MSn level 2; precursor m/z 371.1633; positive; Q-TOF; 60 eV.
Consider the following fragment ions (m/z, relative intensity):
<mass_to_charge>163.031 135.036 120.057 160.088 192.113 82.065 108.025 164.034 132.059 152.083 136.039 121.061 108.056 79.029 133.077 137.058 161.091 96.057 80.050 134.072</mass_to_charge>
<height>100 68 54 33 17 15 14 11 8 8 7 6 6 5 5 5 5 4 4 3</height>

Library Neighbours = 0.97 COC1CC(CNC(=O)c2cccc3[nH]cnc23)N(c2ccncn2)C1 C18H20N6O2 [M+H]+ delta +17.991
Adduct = [M+H]+
Neutral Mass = 370.1554
Formula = C18H19FN6O2
Smiles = COC1CC(CNC(=O)c2cc(F)cc3[nH]cnc23)N(c2ccncn2)C1
